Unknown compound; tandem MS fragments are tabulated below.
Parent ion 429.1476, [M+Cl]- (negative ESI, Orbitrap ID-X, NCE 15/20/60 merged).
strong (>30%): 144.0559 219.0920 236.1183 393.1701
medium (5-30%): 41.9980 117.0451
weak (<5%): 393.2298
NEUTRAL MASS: 394.1794
PRECURSOR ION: C25H22ClN4O-
FRAGMENTS: 393.1701 C25H21N4O-, 236.1183 C15H14N3-, 219.0920 C15H11N2-, 144.0559 C8H6N3-, 41.9980 CNO-
FORMULA: C25H22N4O
RDBE: 17
SMILES: O=C(Cn1ccc2ccccc21)NC(Cc1ccccc1)c1nc2ccccc2[nH]1
